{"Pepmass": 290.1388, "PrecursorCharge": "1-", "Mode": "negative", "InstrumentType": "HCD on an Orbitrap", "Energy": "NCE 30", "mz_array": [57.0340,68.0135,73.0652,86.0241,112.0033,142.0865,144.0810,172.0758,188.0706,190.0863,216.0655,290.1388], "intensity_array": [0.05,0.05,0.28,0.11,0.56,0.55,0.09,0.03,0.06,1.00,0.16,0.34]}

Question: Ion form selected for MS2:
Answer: [M-H]-
Question: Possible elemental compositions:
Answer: C10H22N5O3P (+0.2 ppm), C17H22FNS (+1.3 ppm), C16H21NO4 (-3.4 ppm); 8 CHNOPSFCl formulas within 5 ppm
Question: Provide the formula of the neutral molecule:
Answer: C16H21NO4
Question: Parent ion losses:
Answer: C5H8O2 (a Boc group, as isobutene + CO2) to 190.0863
Question: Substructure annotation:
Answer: carboxylic acid; carbamate; benzene ring; pyrrolidine
Question: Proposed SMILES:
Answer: CC(C)(C)OC(=O)N1CC(c2ccccc2)CC1C(=O)O
